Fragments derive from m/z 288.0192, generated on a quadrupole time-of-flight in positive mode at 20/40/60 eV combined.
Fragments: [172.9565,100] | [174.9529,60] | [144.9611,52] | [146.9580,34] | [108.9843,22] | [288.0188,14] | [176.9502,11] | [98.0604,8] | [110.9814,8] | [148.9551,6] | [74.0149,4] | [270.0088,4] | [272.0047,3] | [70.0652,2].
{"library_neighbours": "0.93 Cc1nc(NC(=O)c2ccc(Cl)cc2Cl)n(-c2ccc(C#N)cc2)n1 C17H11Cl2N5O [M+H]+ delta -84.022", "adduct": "[M+H]+", "formula": "C12H11Cl2NO3", "neutral_losses": "H2O (water) to 270.0088", "groups": "carboxylic acid, amide, benzene ring, pyrrolidine, aryl chloride", "smiles": "O=C(O)C1CCN(C(=O)c2ccc(Cl)c(Cl)c2)C1"}
